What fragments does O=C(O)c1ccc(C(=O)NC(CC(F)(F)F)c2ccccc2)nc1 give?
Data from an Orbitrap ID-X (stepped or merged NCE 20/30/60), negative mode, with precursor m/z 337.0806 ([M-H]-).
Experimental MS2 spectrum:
strong (>30%): 68.9953 121.0406 293.0906
medium (5-30%): 41.9981 171.0427 253.0781 337.0802
weak (<5%): 233.0717
